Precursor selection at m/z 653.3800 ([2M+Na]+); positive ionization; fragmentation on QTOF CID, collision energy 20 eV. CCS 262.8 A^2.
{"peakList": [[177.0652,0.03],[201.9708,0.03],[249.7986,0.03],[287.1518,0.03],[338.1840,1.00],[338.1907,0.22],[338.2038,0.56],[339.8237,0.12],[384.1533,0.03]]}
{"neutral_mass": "315.1947", "precursor_ion": "C36H50N6NaO4+", "fragments": "338.1840 C18H25N3NaO2+; 177.0652 C9H9N2O2+", "formula": "C18H25N3O2", "smiles": "C1COCC(CC2CC2)N1C(=O)Nc1ccc(C2CCC2)cn1"}
